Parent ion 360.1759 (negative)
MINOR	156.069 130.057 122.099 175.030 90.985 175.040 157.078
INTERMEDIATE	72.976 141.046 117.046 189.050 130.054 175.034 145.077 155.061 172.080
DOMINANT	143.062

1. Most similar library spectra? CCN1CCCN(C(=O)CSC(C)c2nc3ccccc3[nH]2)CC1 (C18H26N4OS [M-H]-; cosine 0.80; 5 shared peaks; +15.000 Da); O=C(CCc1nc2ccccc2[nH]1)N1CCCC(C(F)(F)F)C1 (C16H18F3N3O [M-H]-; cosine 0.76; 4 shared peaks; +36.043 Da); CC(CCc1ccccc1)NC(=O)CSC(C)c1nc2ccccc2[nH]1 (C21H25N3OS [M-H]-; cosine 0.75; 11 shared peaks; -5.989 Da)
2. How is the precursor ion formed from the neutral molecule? [M-H]-
3. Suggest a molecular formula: C19H27N3O2S
4. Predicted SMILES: CC(SCC(=O)N(CCO)C1CCCCC1)c1nc2ccccc2[nH]1
5. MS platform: Bruker timsTOF Pro 2
6. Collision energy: 60 eV
7. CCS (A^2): 185.7
